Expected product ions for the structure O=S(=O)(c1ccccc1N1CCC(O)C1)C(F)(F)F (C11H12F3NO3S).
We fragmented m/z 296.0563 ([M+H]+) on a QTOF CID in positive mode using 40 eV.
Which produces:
strong (>30%): 104.050 [C7H6N+] 106.065 [C7H8N+] 144.081 [C10H10N+]
medium (5-30%): 77.038 [C6H5+] 117.058 [C8H7N+] 118.065 [C8H8N+] 119.073 [C8H9N+] 135.068 [C8H9NO+]
